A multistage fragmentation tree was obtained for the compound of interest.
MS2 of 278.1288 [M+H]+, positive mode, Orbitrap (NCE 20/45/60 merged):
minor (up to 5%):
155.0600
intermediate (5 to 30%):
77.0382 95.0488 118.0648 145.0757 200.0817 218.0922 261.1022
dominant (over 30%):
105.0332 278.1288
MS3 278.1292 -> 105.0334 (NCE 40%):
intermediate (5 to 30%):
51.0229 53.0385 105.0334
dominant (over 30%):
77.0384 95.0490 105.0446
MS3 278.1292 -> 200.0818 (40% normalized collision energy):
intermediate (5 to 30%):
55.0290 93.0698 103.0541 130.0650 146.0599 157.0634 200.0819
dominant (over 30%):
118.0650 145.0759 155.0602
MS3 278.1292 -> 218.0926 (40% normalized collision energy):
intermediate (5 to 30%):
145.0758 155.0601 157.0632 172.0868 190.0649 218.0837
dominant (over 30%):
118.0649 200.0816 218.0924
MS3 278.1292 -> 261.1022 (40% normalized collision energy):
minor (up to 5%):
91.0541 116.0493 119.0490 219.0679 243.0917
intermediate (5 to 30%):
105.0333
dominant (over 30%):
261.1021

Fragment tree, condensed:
C17H16N3O+ -(C10H11N3)-> C7H5O+
C17H16N3O+ -(C6H6)-> C11H10N3O+
C17H16N3O+ -(H3N)-> C17H13N2O+
1. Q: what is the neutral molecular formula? C17H15N3O
2. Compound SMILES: Cc1ccc(-n2cnc(N)c2C(=O)c2ccccc2)cc1
